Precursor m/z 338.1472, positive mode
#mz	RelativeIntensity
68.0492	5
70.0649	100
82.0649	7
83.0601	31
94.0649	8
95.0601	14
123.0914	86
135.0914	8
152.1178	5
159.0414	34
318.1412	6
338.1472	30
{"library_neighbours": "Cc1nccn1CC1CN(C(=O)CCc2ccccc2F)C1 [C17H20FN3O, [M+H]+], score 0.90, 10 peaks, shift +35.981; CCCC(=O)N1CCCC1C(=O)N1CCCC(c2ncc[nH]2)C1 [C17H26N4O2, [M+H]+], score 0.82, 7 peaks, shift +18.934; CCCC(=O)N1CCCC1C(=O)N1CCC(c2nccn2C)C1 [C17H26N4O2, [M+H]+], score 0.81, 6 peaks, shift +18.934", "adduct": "[M+H]+", "neutral_mass": "337.1402", "candidate_formulas": "C7H16F5N9O (+0.4 ppm), C17H18F3N3O (-0.8 ppm), C10H15F4N9 (+3.8 ppm); 21 CHNOPSFCl formulas within 5 ppm", "formula": "C17H18F3N3O", "fragments": "159.0414 C8H6F3+, 123.0914 C7H11N2+, 95.0601 C5H7N2+, 83.0601 C4H7N2+, 70.0649 C4H8N+", "smiles": "Cc1nccn1CC1CN(C(=O)Cc2cccc(C(F)(F)F)c2)C1", "instrument": "Orbitrap ID-X", "collision_energy": "NCE 45"}
